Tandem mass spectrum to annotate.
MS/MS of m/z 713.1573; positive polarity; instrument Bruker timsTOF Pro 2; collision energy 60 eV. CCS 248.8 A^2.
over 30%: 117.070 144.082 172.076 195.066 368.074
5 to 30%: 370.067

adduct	[2M+Na]+
formula	C18H16FNO3S
name	4-{[(3-fluorophenyl)methanesulfonyl]methyl}-2-(4-methylphenyl)-1,3-oxazole
smiles	n1c(CS(=O)(=O)Cc2cccc(F)c2)coc1-c1ccc(C)cc1
